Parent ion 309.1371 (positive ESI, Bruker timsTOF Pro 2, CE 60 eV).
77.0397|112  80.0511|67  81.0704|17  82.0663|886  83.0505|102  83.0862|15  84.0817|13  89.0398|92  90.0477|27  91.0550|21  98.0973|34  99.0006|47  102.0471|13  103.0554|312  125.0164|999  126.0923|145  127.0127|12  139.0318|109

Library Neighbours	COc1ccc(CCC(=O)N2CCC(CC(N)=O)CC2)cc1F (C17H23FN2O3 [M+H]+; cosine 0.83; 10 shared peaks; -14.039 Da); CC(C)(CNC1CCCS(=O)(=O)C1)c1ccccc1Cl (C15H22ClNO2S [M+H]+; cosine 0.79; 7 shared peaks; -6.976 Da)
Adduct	[M+H]+
Neutral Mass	308.1292
Formula	C16H21ClN2O2
Fragments	125.0164 C7H6Cl+, 103.0554 C8H7+, 82.0663 C5H8N+
Smiles	NC(=O)CC1CCN(C(=O)CCc2ccc(Cl)cc2)CC1
